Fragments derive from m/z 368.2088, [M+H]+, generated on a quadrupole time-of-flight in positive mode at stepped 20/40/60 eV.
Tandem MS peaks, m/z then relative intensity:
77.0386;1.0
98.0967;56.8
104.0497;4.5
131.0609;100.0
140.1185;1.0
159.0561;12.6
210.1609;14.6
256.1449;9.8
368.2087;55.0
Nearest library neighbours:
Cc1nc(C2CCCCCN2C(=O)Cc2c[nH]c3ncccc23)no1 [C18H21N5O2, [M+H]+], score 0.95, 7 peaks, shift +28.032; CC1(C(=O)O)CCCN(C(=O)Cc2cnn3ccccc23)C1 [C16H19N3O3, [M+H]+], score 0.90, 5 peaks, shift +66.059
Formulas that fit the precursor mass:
C15H28F3N5S (-0.6 ppm), C20H25N5O2 (+1.9 ppm), C15H25F4N5O (+5.4 ppm), C19H29NO6 (+5.5 ppm), C14H30ClN5O4 (+7.9 ppm); 35 CHNOPSFCl formulas within 10 ppm
Proposed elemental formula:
C20H25N5O2
Which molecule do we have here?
1-{2-[5-(propan-2-yl)-1,2,4-oxadiazol-3-yl]azepan-1-yl}-2-{1H-pyrrolo[2,3-b]pyridin-3-yl}ethan-1-one
Candidate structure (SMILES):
c1(CC(=O)N2CCCCCC2c2noc(C(C)C)n2)c[nH]c2ncccc12
